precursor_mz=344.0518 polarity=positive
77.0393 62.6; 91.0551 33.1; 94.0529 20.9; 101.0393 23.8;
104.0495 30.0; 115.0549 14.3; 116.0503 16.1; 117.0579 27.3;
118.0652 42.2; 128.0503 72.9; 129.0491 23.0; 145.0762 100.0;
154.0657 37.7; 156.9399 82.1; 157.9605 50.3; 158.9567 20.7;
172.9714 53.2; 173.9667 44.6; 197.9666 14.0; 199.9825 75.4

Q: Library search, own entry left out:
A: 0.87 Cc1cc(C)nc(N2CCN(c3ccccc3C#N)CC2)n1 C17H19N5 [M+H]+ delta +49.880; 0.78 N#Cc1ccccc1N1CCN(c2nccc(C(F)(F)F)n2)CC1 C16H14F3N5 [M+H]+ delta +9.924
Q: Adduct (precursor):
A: [M+H]+
Q: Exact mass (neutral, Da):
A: 343.0433
Q: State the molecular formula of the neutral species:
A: C15H14BrN5
Q: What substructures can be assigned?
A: aniline nitrogen; nitrile; benzene ring; piperazine; pyrimidine; aryl bromide
Q: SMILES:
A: c1cccc(N2CCN(c3ncc(Br)cn3)CC2)c1C#N
Q: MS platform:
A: Bruker timsTOF Pro 2
Q: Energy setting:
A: 60 eV
Q: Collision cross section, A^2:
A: 167.1
